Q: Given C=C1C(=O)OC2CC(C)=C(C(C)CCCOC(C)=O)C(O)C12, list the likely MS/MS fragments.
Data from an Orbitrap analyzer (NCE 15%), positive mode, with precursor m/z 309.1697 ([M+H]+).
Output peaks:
**s (30-100%)** 185.1328 [C14H17+]
**m (5-30%)** 143.0857 [C11H11+]	147.0806 [C10H11O+]	175.0757 [C11H11O2+]	189.0913 [C12H13O2+]	195.1172 [C15H15+]	203.1072 [C13H15O2+]	203.1433 [C14H19O+]	213.1279 [C15H17O+]	231.1384 [C15H19O2+]	245.1540 [C16H21O2+]	249.1490 [C15H21O3+]	291.1597 [C17H23O4+]
**w (0-5%)** 69.0698 [C5H9+]	129.0701 [C10H9+]	131.0857 [C10H11+]	157.1014 [C12H13+]	163.0757 [C10H11O2+]	309.1704 [C17H25O5+]
